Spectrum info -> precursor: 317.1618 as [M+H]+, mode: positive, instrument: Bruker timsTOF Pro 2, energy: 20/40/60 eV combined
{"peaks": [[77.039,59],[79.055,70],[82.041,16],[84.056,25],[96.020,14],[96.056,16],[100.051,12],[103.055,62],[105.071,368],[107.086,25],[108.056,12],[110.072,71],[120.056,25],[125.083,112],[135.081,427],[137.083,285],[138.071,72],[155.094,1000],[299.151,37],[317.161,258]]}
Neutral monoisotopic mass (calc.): 316.1535. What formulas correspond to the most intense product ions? 155.094 C6H11N4O+; 137.083 C6H9N4+; 135.081 C9H11O+; 125.083 C5H9N4+; 110.072 C5H8N3+; 105.071 C8H9+; 103.055 C8H7+; 79.055 C6H7+. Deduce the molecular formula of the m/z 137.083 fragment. C6H9N4+. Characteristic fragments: 77.039 = phenyl. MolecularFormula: C16H20N4O3. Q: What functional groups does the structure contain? amide; methoxy; benzene ring. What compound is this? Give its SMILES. COc1ccc(C)cc1CC(=O)NC1CCOC1c1ncn[nH]1. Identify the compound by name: 2-(2-methoxy-5-methylphenyl)-N-[(2R,3S)-2-(1H-1,2,4-triazol-5-yl)oxolan-3-yl]acetamide.
